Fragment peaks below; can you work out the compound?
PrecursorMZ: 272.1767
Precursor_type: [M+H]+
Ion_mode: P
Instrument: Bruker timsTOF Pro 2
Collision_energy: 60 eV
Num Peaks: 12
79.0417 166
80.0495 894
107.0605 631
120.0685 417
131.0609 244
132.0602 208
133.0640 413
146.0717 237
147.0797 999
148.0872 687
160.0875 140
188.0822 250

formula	C16H21N3O
smiles	Cc1nc2cc(NC(=O)CCC3CCCC3)ccc2[nH]1
